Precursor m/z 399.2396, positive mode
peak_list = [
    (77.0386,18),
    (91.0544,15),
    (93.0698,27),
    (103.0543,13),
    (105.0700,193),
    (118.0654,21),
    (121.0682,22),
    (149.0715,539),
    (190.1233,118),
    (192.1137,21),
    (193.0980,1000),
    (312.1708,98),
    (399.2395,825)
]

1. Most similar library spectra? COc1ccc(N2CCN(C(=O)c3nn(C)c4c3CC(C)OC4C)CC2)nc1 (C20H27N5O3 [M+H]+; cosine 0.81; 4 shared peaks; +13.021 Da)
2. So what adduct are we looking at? [M+H]+
3. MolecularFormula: C22H30N4O3
4. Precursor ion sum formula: C22H31N4O3+
5. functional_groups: amide; tertiary amine; benzene ring; morpholine; pyrazole
6. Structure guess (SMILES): CC1Cc2c(C(=O)NCc3ccccc3CN3CCOCC3)nn(C)c2C(C)O1
7. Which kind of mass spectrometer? Bruker timsTOF Pro 2
8. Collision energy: stepped 20/40/60 eV
9. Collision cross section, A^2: 198.2
